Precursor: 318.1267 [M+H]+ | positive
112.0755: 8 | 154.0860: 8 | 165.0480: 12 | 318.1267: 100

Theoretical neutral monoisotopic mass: 317.1198. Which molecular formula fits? C16H19N3O2S. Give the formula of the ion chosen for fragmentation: C16H20N3O2S+. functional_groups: amide, benzene ring, piperidine, thiazole. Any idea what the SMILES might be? CC(=O)N1CCC(C(=O)Nc2nc3c(C)cccc3s2)CC1. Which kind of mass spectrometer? Orbitrap ID-X. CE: NCE 15%.
